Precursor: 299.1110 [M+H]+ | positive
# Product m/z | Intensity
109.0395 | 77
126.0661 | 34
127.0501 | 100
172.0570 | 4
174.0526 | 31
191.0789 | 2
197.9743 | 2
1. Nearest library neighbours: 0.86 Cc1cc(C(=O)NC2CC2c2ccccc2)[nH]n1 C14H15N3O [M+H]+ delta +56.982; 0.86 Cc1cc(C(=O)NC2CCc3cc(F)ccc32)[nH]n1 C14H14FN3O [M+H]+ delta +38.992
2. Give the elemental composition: C13H13F3N4O
3. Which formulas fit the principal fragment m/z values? 174.0526 C8H7F3N+; 126.0661 C5H8N3O+; 109.0395 C5H5N2O+
4. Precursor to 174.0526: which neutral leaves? C5H7N3O
5. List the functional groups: amide; pyridine; pyrazole; trifluoromethyl
6. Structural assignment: n1[nH]c(C)cc1C(=O)NC(C)c1ccc(C(F)(F)F)nc1
7. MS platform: Orbitrap ID-X
8. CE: 30% (normalized)
